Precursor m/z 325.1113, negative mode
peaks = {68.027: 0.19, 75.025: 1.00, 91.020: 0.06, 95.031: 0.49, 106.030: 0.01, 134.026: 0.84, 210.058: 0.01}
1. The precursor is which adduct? [M-H]-
2. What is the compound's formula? C17H15FN4O2
3. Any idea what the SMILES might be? O=C(Nc1cccc(OCCn2cncn2)c1)c1ccccc1F
4. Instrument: Bruker timsTOF Pro 2
5. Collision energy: 60 eV
6. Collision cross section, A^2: 176.8
